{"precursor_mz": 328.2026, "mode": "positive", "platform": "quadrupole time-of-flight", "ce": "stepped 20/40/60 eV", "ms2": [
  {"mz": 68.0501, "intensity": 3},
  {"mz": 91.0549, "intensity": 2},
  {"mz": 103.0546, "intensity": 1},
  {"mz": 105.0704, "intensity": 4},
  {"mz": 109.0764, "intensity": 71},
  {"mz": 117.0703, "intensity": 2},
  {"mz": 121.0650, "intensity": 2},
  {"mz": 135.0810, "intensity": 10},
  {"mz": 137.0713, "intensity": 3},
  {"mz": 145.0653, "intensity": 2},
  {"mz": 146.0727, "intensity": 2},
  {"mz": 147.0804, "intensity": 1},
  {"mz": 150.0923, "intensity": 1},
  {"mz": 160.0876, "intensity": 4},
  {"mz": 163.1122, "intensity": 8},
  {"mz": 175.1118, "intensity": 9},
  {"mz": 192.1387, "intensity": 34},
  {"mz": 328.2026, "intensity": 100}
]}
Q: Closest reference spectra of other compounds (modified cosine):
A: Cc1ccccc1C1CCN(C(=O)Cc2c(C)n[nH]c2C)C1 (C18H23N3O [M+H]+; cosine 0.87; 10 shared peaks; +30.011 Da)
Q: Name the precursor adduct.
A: [M+H]+
Q: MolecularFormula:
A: C19H25N3O2
Q: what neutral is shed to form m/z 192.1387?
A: C7H8N2O
Q: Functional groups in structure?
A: amide, methoxy, benzene ring, pyrazole
Q: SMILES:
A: COc1ccc2c(c1)C(C)CN(C(=O)Cc1c(C)n[nH]c1C)CC2
Q: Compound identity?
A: 2-(3,5-dimethyl-1H-pyrazol-4-yl)-1-(8-methoxy-1-methyl-2,3,4,5-tetrahydro-1H-3-benzazepin-3-yl)ethan-1-one
